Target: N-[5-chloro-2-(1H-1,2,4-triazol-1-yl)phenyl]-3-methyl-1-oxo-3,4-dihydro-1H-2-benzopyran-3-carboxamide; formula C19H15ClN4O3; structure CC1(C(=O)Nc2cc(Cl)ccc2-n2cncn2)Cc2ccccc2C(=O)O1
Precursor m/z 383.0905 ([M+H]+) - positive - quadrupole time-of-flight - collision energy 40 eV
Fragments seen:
105.071 (int. 10) / 115.055 (int. 21) / 117.071 (int. 44) / 133.029 (int. 28) / 133.066 (int. 100) / 143.050 (int. 60) / 145.066 (int. 61) / 161.061 (int. 68)
168.033 (int. 9) / 189.056 (int. 7) / 195.044 (int. 14) / 221.023 (int. 9)
Collision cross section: 183.2
